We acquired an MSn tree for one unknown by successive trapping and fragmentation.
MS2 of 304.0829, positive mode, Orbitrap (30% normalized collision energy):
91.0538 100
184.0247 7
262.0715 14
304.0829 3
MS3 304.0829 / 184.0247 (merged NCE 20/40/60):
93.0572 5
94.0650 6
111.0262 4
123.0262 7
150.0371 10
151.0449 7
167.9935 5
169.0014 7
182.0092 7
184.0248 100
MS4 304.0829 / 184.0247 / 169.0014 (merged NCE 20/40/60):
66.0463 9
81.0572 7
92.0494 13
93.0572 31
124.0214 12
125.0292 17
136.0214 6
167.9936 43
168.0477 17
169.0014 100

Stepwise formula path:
C16H18NOS2+, minus C8H8O gives C8H10NS2+, minus CH3 gives C7H7NS2+
1. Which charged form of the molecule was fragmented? [M+H]+
2. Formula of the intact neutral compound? C16H17NOS2
3. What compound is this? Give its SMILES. CSc1cc(C)n(Cc2ccccc2)c(=S)c1C(C)=O
4. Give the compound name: 1-[1-benzyl-6-methyl-4-(methylsulfanyl)-2-thioxo-1,2-dihydro-3-pyridinyl]ethanone
